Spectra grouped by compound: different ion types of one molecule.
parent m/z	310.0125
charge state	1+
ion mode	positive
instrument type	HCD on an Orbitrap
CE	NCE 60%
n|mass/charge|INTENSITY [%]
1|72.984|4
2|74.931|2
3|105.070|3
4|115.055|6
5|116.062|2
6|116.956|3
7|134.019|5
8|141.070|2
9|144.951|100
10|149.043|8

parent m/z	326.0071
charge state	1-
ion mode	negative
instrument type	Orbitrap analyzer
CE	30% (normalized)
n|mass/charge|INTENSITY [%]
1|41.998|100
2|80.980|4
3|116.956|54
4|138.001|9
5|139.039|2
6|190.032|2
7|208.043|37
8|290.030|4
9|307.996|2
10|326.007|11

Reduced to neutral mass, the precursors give 327.0158 from 310.0125 as [M+H-H2O]+; 327.0144 from 326.0071 as [M-H]-.
Which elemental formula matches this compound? C14H14ClNO2S2. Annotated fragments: from the [M-H]- precursor, 290.030 C14H12NO2S2-; 208.043 C10H10NO2S-; 138.001 C6H4NOS-; 116.956 C4H2ClS-; 41.998 CNO-. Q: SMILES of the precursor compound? O=C(NCC1(O)CCCc2sccc21)c1ccc(Cl)s1.
